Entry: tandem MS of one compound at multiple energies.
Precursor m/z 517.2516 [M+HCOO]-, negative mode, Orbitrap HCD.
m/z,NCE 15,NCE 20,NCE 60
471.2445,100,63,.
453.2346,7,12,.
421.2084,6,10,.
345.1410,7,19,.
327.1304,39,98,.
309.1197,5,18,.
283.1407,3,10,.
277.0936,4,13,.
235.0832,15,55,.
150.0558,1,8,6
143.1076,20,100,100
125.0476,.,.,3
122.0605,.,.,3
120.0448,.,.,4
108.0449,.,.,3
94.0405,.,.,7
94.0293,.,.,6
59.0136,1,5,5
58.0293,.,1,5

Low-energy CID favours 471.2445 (C21H35N4O8-), whereas high-energy CID favours 143.1076 (C8H15O2-).
Which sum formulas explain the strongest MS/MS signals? 471.2445 C21H35N4O8-, 453.2346 C21H33N4O7-, 345.1410 C13H21N4O7-, 327.1304 C13H19N4O6-, 283.1407 C12H19N4O4-, 277.0936 C12H13N4O4-, 235.0832 C10H11N4O3-, 143.1076 C8H15O2-
What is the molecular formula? C21H36N4O8
What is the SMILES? CCCCCCCC(=O)OCC(O)C(OC)C1OC(C(=O)O)=CC(N=C(N)N)C1NC(C)=O
Can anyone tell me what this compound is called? Laninamivir octanoate
